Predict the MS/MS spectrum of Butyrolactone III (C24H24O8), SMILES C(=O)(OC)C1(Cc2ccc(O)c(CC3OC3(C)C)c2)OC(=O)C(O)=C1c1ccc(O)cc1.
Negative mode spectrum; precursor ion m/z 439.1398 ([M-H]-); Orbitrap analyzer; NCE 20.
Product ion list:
#1 [204.042, 45%]
#2 [379.117, 88%]
#3 [380.124, 100%]
#4 [395.148, 9%]
#5 [412.115, 8%]
#6 [439.138, 9%]
